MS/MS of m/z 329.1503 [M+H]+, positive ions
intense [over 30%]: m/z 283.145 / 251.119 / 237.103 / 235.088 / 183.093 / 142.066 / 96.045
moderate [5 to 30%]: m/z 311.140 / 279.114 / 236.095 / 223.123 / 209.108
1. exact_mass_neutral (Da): 328.1423
2. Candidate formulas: C18H20N2O4 (+2.2 ppm), C14H27F2O2PS (-2.2 ppm), C8H22Cl2N10 (+7.4 ppm), C15H21F5O2 (-9.6 ppm); 50 CHNOPSFCl formulas within 10 ppm
3. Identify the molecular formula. C18H20N2O4
4. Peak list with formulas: 251.119 C16H15N2O+, 237.103 C15H13N2O+, 183.093 C12H11N2+
5. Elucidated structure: COCc1cccc(C=Cc2nc(C)c(CCC(=O)O)c(=O)[nH]2)c1
6. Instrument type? Bruker timsTOF Pro 2
7. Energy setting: 40 eV
8. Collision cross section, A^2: 188.4
